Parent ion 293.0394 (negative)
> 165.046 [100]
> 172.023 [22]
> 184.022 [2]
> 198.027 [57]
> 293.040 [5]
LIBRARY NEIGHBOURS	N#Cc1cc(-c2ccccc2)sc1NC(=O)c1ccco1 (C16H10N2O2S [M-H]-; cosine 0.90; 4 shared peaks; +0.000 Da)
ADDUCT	[M-H]-
NEUTRAL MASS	294.0463
FORMULA	C16H10N2O2S
FRAGMENTS	198.027 C11H6N2S-, 172.023 C10H6NS-
SMILES	N#Cc1cc(-c2ccccc2)sc1NC(=O)c1ccoc1
INSTRUMENT	Bruker timsTOF Pro 2
COLLISION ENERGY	40 eV
CCS	166.0
